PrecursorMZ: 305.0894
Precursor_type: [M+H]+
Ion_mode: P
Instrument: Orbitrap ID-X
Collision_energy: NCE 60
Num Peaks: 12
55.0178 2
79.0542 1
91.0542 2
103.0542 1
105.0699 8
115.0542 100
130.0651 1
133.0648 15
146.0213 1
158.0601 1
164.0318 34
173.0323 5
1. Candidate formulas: C16H11F3N2O (-0.7 ppm), C14H16N4S2 (+1.6 ppm), C11H20ClF2O3P (+4.8 ppm); 29 CHNOPSFCl formulas within 5 ppm
2. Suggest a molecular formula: C16H11F3N2O
3. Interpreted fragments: 173.0323 C7H4F3N2+, 133.0648 C9H9O+, 115.0542 C9H7+, 105.0699 C8H9+
4. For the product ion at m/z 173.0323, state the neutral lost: C9H8O
5. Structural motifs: benzene ring; pyridine; trifluoromethyl
6. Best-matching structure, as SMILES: FC(F)(F)c1ccc(C2=NC3c4ccccc4CC3O2)nc1
